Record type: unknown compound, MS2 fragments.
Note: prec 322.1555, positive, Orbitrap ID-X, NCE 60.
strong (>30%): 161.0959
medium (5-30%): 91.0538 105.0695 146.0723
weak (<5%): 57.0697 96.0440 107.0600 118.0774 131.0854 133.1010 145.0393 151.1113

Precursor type [M+H]+; M(neutral) = 322.1555 - 1.0073 = 321.1482 Da.
Accurate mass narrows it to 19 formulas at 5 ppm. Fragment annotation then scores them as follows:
C10H21FN7O2P +1.2 ppm, 99%
C19H19N3O2 +1.5 ppm, 100%
C16H20FN3O3 -2.0 ppm, 100%
C9H17F2N9O2 +2.8 ppm, 99%
Fragment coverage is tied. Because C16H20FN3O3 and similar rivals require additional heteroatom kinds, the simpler C19H19N3O2 is chosen (+1.5 ppm; RDBE 12).
How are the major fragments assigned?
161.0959 C11H13O+, loss of C8H7N3O
118.0774 C9H10+, loss of C10H10N3O2
Explained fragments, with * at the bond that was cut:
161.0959 *C(=O)c1ccc(C(C)(C)C)cc1
Identified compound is 4-TERT-BUTYL-N-[3-(PYRIDIN-2-YL)-1,2-OXAZOL-5-YL]BENZAMIDE; C19H19N3O2; CC(C)(C)c1ccc(C(=O)Nc2cc(-c3ccccn3)no2)cc1
